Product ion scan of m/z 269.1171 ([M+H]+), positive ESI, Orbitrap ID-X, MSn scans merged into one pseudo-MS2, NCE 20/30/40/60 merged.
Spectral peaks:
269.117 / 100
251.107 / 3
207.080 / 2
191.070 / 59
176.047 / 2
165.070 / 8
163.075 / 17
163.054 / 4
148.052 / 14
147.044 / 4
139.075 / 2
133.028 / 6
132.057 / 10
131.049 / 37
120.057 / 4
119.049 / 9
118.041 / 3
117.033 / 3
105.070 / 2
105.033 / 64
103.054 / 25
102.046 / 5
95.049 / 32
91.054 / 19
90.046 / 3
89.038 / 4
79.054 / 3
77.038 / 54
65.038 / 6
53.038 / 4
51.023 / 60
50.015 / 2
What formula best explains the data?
C17H16O3
Can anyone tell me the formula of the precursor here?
C17H17O3+
Fragment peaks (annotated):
191.070 C11H11O3+; 163.075 C10H11O2+; 131.049 C9H7O+; 105.033 C7H5O+; 103.054 C8H7+; 95.049 C6H7O+; 91.054 C7H7+; 77.038 C6H5+
Fingerprint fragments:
105.033 = benzoyl; 91.054 = benzyl/tropylium; 77.038 = phenyl
Best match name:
3,4-Dimethoxychalcone
Connectivity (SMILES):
COc1ccc(C=CC(=O)c2ccccc2)cc1OC
